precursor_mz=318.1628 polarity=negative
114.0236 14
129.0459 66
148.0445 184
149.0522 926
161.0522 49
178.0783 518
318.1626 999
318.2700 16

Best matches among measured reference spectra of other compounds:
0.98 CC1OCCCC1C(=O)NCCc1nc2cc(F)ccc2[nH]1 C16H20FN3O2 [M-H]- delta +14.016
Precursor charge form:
[M-H]-
What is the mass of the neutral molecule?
319.1696
What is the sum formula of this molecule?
C17H22FN3O2
Main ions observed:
178.0783 C9H9FN3-, 161.0522 C9H6FN2-, 149.0522 C8H6FN2-, 148.0445 C8H5FN2-, 129.0459 C8H5N2-
Top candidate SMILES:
CC1(C)CC(C(=O)NCCc2nc3cc(F)ccc3[nH]2)CCO1
Annotated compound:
N-[2-(5-fluoro-1H-1,3-benzodiazol-2-yl)ethyl]-2,2-dimethyloxane-4-carboxamide
Instrument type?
Bruker timsTOF Pro 2
CE:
20/40/60 eV combined
Collision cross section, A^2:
178.6
